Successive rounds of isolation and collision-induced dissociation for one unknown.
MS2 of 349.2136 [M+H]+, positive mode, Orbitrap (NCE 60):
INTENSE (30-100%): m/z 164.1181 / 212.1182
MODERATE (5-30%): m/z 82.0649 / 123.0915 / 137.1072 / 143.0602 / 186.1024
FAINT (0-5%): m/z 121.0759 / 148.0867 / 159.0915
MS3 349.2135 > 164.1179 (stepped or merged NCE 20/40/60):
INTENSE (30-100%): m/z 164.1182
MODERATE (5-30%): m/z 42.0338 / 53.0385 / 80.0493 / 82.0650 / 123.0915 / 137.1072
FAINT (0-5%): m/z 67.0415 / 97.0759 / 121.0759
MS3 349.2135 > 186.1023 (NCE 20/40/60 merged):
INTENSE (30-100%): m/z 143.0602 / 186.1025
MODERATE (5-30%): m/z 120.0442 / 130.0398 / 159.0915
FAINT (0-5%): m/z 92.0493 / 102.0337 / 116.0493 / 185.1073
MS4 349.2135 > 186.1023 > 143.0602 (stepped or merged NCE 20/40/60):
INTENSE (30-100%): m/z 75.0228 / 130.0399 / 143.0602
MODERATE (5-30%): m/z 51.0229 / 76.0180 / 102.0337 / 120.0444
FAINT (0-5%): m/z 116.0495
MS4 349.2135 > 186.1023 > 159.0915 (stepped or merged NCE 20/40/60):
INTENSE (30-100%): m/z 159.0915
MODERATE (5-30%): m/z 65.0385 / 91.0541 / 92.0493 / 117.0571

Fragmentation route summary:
C20H25N6+ -(C11H11N3)-> C9H14N3+
C20H25N6+ -(C9H13N3)-> C11H12N3+ -(C2H5N)-> C9H7N2+
C20H25N6+ -(C9H13N3)-> C11H12N3+ -(CHN)-> C10H11N2+
1. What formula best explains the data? C20H24N6
2. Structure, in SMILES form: c1(N2CCN(c3nc(C)nc(C)c3C)CC2)nc2ccccc2nc1C
